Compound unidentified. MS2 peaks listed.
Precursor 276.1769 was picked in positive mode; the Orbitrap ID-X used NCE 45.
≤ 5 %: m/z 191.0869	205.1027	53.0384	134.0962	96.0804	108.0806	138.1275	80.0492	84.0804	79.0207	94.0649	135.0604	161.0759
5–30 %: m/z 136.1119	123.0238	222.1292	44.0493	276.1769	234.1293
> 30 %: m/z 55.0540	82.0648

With [M+H]+ as the ion type, we get M = 276.1769 - 1.0073 = 275.1696.
4 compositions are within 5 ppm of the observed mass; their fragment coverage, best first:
C17H22FNO +3.9 ppm, 100%
C17H25NS -4.2 ppm, 80%
C14H23F2NO2 -0.2 ppm, 79%
C9H21N7O3 -3.5 ppm, 79%
m/z 123.0238 unexplained by C17H25NS; explained by C17H22FNO as C7H4FO+.
Fragment-based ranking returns C17H22FNO; error = +3.9 ppm, RDBE = 7.
Major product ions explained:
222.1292 C13H17FNO+, loss of C4H6
136.1119 C9H14N+, loss of C8H9FO
123.0238 C7H4FO+, loss of C10H19N
82.0648 C5H8N+, loss of C12H15FO
55.0540 C4H7+, loss of C13H16FNO
Candidate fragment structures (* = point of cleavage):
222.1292 *N1CCC(CC(=O)c2ccc(F)cc2)CC1
136.1119 *C1CCN(CC2CC2)CC1
123.0238 *C(=O)c1ccc(F)cc1
55.0540 *CC1CC1
Formula C17H22FNO - structure c1(F)ccc(C(=O)CC2CCN(CC3CC3)CC2)cc1.
